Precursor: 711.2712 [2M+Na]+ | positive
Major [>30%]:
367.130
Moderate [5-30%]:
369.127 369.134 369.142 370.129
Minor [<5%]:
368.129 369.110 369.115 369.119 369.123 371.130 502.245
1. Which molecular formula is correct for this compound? C18H21ClN4O
2. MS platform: Bruker timsTOF Pro 2
3. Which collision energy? 40 eV
